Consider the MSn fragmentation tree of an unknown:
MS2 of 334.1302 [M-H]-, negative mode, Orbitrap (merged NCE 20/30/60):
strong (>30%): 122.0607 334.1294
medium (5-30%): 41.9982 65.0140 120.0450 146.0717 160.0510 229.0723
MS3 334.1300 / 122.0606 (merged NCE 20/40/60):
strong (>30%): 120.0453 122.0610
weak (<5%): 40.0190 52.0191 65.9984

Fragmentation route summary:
C18H16N5O2-, minus C11H8N4O gives C7H8NO-
1. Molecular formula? C18H17N5O2
2. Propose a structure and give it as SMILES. Cc1ccc(O)cc1Nc1ccnc(Nc2cccc(C(N)=O)c2)n1
3. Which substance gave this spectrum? Lck inhibitor 2
